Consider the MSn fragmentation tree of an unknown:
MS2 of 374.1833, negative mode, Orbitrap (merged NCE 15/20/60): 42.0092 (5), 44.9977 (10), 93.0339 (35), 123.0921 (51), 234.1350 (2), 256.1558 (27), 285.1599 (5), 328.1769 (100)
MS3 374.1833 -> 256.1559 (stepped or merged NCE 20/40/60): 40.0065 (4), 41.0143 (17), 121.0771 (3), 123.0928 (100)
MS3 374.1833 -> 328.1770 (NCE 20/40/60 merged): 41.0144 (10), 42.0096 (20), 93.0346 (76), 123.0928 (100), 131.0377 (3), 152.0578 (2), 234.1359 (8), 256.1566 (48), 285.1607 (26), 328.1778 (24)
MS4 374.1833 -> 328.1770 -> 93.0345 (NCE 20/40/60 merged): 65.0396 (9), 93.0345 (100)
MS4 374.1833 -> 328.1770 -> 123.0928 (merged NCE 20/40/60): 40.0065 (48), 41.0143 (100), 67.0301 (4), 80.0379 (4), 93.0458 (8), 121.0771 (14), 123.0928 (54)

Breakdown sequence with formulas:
C18H24N5O4- -(CH2O2)-> C17H22N5O2- -(C11H17N5O)-> C6H5O-
Question: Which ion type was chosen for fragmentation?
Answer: [M+HCOO]-
Question: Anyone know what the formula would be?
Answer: C17H23N5O2
Question: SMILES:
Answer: CC(Oc1ccccc1)C(=O)NCc1nnnn1C1CCCCC1
